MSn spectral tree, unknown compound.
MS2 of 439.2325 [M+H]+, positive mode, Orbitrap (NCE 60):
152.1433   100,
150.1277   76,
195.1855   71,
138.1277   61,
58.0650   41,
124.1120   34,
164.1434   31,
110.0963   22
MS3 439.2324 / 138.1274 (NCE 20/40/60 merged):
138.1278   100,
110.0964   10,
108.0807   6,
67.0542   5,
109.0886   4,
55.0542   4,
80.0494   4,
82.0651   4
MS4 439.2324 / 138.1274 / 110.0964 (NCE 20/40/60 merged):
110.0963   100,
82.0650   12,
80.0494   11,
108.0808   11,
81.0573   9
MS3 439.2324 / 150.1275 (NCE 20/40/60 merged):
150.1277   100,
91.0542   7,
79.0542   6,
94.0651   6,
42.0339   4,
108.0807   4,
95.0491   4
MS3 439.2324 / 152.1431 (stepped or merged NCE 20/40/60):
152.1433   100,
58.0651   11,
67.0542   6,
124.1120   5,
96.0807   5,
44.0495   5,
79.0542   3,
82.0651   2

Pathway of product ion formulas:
C22H30F3N4O2+, minus C13H14F3N3O2 gives C9H16N+, minus C2H4 gives C7H12N+
C22H30F3N4O2+, minus C12H14F3N3O2 gives C10H16N+
C22H30F3N4O2+, minus C12H12F3N3O2 gives C10H18N+
formula: C22H29F3N4O2
smiles: CC(C(=O)N1CC(=O)Nc2cc(C(F)(F)F)ccc21)N1CCCC2(CCN(C)CC2)C1
